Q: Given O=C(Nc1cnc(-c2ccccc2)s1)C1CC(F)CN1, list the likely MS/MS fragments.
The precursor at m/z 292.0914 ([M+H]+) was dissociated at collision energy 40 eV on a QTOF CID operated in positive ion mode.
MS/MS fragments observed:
<mz>74.007 88.056 121.012 150.038 160.023 177.049</mz>
<abundance>12 44 10 6 5 100</abundance>
<annotation>"" "C4H7FN+" "" "" "" ""</annotation>
